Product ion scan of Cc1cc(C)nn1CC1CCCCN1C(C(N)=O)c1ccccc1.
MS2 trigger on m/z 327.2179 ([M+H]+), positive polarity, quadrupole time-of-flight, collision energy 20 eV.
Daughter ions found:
m/z        相対強度
---------------------
98.097     0.038
126.092    0.140
186.128    0.090
194.166    0.045
231.150    1.000
282.197    0.249
327.218    0.966
